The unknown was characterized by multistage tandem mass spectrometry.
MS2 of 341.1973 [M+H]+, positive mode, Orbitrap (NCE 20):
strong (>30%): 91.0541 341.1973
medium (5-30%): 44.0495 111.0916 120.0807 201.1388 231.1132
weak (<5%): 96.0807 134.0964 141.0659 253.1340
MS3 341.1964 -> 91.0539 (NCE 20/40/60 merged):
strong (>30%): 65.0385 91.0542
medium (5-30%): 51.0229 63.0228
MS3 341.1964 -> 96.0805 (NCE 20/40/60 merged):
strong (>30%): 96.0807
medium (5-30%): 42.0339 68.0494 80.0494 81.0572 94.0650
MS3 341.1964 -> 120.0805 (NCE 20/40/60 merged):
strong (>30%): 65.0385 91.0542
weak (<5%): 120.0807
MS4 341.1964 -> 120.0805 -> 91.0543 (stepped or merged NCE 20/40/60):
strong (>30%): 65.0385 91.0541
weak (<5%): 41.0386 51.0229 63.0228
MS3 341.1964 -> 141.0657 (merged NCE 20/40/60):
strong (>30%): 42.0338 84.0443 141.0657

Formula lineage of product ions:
C19H25N4O2+ -(C12H18N4O2)-> C7H7+
C19H25N4O2+ -(C13H15N3O2)-> C6H10N+
C19H25N4O2+ -(C11H15N3O2)-> C8H10N+ -(CH3N)-> C7H7+
C19H25N4O2+ -(C13H16N2)-> C6H9N2O2+
{"formula": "C19H24N4O2", "smiles": "Cn1c(N2CC3CN(Cc4ccccc4)CC3C2)cc(=O)n(C)c1=O"}
